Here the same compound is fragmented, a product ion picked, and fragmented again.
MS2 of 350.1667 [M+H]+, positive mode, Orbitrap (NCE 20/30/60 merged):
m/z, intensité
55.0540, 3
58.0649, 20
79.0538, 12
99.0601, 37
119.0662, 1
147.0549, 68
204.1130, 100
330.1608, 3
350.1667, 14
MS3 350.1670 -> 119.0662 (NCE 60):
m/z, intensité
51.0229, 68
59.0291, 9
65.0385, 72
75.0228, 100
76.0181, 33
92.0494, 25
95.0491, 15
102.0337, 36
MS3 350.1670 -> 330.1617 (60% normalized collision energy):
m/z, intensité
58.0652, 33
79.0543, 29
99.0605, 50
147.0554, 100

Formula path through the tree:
C18H22F2N3O2+ -(C12H13N3O2)-> C6H9F2+
C18H22F2N3O2+ -(FH)-> C18H21FN3O2+
formula	C18H21F2N3O2
smiles	FC1(F)CCC(C(=O)N(CC)Cc2nc3ccccc3c(=O)[nH]2)CC1
